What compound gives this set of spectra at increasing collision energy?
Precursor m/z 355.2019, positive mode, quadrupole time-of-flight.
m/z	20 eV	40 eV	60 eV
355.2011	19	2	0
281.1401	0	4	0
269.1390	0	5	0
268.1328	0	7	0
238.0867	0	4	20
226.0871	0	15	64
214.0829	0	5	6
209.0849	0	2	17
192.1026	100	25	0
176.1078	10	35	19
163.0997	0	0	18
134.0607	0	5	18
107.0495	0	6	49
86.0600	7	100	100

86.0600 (C4H8NO+) becomes the base peak at high energy, while 192.1026 (C11H14NO2+) holds that role at low energy.
1. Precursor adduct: [M+H]+
2. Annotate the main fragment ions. 238.0867 C15H12NO2+, 226.0871 C14H12NO2+, 209.0849 C14H11NO+, 192.1026 C11H14NO2+, 176.1078 C11H14NO+, 163.0997 C10H13NO+, 134.0607 C8H8NO+, 107.0495 C7H7O+
3. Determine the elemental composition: C21H26N2O3
4. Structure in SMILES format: O(CC(=O)NCC)c1ccc(CN2CC(C)(C)Oc3ccccc32)cc1
5. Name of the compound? 2-{4-[(2,2-dimethyl-3,4-dihydro-2H-1,4-benzoxazin-4-yl)methyl]phenoxy}-N-ethylacetamide
